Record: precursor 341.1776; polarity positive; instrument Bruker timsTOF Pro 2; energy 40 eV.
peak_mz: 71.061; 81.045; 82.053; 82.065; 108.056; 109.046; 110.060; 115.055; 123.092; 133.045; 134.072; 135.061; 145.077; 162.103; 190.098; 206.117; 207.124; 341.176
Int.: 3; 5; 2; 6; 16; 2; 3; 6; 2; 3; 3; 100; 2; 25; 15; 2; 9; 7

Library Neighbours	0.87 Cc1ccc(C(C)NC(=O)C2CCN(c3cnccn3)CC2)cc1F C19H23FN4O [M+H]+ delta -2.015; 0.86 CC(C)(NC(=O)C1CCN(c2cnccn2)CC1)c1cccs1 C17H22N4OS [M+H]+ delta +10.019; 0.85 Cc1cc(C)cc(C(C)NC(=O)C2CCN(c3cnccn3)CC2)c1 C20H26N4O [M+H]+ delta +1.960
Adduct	[M+H]+
Candidate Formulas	C19H21FN4O (+1.1 ppm), C11H22F6N4O (+1.6 ppm), C22H20N4 (+4.5 ppm), C21H24O4 (+8.4 ppm); 43 CHNOPSFCl formulas within 10 ppm
Formula	C19H21FN4O
Fragments	207.124 C10H15N4O+, 190.098 C10H12N3O+, 162.103 C9H12N3+, 135.061 C9H8F+, 108.056 C5H6N3+
Groups	amide, benzene ring, piperidine, aryl fluoride
Smiles	O=C(NC1CCc2ccc(F)cc21)C1CCN(c2cnccn2)CC1
